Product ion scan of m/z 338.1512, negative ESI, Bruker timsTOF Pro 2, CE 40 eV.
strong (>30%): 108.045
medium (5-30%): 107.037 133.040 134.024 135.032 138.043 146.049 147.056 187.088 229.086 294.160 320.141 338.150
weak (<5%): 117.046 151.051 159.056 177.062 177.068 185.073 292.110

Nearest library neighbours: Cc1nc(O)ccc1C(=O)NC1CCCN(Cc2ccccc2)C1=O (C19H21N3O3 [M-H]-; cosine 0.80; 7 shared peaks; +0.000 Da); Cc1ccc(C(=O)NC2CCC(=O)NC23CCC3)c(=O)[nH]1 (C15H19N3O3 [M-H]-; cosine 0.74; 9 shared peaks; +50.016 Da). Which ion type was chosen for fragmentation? [M-H]-. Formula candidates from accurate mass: C19H21N3O3 (+0.5 ppm), C17H26NO4P (-4.3 ppm), C12H18FN9O2 (+5.1 ppm), C15H17N9O (+8.5 ppm); 45 CHNOPSFCl formulas within 10 ppm. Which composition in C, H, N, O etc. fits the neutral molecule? C19H21N3O3. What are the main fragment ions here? 133.040 C7H5N2O-; 108.045 C6H6NO-; 107.037 C6H5NO-. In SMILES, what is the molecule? Cc1ccnc(O)c1C(=O)NC1CCCN(Cc2ccccc2)C1=O.
